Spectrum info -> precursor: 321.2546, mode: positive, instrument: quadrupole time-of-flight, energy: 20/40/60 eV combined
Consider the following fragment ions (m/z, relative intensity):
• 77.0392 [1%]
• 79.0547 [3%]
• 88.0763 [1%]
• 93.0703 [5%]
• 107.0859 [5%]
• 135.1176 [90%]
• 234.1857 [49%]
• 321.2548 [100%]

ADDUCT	[M+H]+
FORMULA	C19H32N2O2
GROUPS	amide, tertiary amine, morpholine
SMILES	CC(C)(CNC(=O)C12CC3CC(CC(C3)C1)C2)N1CCOCC1
NAME	N-[2-methyl-2-(morpholin-4-yl)propyl]adamantane-1-carboxamide
